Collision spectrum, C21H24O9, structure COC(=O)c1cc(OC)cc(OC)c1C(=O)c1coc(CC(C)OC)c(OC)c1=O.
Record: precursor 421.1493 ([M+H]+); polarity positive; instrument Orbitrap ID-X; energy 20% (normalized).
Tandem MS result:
243.087,"100"|389.124,"55" = C20H21O8+|421.150,"12" = C21H25O9+|59.049,"5" = C3H7O+|225.076,"4" = C11H13O5+|331.082,"3" = C17H15O7+
